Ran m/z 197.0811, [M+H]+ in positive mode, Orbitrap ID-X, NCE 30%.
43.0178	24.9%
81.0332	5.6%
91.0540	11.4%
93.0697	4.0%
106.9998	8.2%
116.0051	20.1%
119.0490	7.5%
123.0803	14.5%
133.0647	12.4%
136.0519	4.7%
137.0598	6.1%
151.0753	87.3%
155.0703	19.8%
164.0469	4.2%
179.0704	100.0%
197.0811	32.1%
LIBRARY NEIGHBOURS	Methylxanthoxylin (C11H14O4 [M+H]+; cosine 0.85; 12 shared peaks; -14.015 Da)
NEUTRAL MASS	196.0736
CANDIDATE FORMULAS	C10H12O4 (+1.3 ppm), C8H14F2OS (+2.5 ppm), C7H13FO5 (-4.5 ppm)
FORMULA	C10H12O4
RDBE	5
NP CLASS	Polyketides; Phloroglucinols
GROUPS	ketone; phenol; methoxy; benzene ring
NAME	Xanthoxylin
SMILES	COc1cc(O)c(C(C)=O)c(OC)c1
REPORTED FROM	Croton nepetifolius, Sebastiania schottiana, Zanthoxylum piasezkii and 22 more
